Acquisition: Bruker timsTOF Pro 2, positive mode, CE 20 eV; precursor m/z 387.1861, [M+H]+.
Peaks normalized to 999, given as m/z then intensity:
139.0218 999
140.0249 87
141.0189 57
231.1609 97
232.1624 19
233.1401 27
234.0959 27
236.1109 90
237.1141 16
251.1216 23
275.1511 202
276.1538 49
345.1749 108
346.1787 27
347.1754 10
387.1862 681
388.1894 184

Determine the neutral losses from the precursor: C2H2O (ketene) to 345.1749. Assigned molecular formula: C20H26N4O2S. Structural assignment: CCc1ccsc1C(=O)N1CCCC(N(Cc2cncnc2)C(C)=O)CC1.
